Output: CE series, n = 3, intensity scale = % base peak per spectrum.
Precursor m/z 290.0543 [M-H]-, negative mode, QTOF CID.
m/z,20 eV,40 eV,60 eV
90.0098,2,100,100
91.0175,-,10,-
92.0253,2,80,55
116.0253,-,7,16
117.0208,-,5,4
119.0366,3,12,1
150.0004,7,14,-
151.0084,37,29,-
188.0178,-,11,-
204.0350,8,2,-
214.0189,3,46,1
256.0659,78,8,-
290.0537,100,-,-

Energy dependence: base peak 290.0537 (C12H12N5S2-) at low CE -> 90.0098 (C4N3-) at high CE.
Q: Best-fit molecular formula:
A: C12H13N5S2
Q: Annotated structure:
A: CCCc1nc(CSc2ncc(C#N)c(N)n2)cs1
